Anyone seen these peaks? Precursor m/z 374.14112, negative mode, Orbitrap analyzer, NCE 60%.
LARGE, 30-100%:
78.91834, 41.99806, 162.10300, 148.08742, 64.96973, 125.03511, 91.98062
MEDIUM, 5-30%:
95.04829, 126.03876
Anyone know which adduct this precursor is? [M+Cl]-
Formulas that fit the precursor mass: C14H29NO6S (+0.5 ppm), C15H25N5O2S (-3.5 ppm), C13H24F3N5S (+3.7 ppm), C15H22F5N3 (-4.9 ppm); 16 CHNOPSFCl formulas within 5 ppm
Give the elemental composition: C15H25N5O2S
Give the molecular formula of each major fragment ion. 162.10300 C9H12N3-, 148.08742 C8H10N3-, 64.96973 HO2S-
Structural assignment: Cc1nc(C2CN(S(=O)(=O)N3CCCCC3)CC2C2CC2)n[nH]1
